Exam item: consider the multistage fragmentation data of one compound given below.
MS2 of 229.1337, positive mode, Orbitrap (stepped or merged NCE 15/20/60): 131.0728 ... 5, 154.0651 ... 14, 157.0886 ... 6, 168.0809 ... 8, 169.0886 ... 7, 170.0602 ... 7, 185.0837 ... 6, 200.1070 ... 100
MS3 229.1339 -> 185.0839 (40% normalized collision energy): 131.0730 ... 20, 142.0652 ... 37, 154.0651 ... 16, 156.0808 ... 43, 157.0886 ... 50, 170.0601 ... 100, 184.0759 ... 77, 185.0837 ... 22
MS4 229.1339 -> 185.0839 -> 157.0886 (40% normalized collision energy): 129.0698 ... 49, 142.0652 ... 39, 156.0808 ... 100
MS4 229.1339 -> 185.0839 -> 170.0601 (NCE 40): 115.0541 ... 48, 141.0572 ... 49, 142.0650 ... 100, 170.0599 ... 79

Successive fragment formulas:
C14H17N2O+ -(C2H6N)-> C12H11NO+ -(CO)-> C11H11N+
C14H17N2O+ -(C2H6N)-> C12H11NO+ -(CH3)-> C11H8NO+
Q: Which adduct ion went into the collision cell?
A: [M+H]+
Q: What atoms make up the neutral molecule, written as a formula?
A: C14H16N2O
Q: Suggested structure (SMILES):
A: COc1ccc2[nH]cc(C3=CCNCC3)c2c1
